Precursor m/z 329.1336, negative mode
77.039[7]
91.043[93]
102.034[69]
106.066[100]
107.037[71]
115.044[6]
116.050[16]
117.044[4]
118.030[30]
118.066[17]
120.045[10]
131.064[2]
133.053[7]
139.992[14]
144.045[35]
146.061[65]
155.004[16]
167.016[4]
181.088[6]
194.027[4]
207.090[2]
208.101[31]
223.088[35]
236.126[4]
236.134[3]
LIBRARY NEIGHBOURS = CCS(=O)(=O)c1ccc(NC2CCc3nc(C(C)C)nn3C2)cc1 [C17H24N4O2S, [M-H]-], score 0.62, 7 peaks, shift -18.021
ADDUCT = [M-H]-
FORMULA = C18H22N2O2S
FRAGMENTS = 106.066 C7H8N-; 102.034 C7H4N-; 91.043 C6H5N-
GROUPS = sulfone; aniline nitrogen; benzene ring; pyrrolidine
SMILES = CCS(=O)(=O)c1ccc(NC2CCN(c3ccccc3)C2)cc1
INSTRUMENT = Bruker timsTOF Pro 2
COLLISION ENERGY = 60 eV
CCS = 186.0
